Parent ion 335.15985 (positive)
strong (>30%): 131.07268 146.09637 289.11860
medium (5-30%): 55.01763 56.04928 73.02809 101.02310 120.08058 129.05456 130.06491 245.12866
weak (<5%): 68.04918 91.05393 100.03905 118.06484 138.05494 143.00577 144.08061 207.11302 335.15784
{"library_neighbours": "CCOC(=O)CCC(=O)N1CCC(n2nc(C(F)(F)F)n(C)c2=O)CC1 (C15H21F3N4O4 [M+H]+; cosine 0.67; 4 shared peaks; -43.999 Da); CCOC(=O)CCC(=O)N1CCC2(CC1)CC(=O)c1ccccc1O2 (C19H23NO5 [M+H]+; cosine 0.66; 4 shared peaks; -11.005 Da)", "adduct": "[M+H]+", "formula": "C17H22N2O5", "neutral_losses": "C2H6O (ethanol) to 289.11860", "smiles": "CCOC(=O)CCC(=O)NCC1CN(c2ccc(C)cc2)C(=O)O1", "instrument": "Orbitrap ID-X", "collision_energy": "NCE 15/20/60 merged"}
